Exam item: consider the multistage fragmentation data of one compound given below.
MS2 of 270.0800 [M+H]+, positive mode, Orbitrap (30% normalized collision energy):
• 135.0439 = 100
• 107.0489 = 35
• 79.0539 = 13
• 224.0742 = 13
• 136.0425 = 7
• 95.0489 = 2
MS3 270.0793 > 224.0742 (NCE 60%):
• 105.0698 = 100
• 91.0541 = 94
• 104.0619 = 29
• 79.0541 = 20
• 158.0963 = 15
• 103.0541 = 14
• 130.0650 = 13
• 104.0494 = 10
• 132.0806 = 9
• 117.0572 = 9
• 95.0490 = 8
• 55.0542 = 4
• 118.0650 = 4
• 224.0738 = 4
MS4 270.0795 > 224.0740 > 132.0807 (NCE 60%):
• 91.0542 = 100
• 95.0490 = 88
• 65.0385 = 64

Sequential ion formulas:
C12H16NO4S+ -(CH2O2)-> C11H14NO2S+ -(C2H4O2S)-> C9H10N+
{"formula": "C12H15NO4S", "smiles": "O=C(O)C(c1ccccc1)N1CCS(=O)(=O)CC1"}
